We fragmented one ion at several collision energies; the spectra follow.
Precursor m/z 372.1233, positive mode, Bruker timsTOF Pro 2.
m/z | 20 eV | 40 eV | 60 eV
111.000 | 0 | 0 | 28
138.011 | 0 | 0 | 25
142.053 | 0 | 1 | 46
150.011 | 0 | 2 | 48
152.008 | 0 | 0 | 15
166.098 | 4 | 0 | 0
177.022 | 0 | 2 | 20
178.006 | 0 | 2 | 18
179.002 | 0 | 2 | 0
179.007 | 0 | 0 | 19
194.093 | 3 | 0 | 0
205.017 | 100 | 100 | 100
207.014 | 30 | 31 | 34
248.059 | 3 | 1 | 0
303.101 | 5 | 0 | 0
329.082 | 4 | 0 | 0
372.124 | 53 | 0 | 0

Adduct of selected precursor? [M+H]+. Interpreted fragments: 205.017 C10H6ClN2O+; 177.022 C9H6ClN2+; 142.053 C9H6N2+; 111.000 C6H4Cl+. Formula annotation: C18H18ClN5O2. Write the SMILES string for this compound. O=C(c1cnn(-c2ccc(Cl)cc2)c1)N1CCN(Cc2ccon2)CC1.
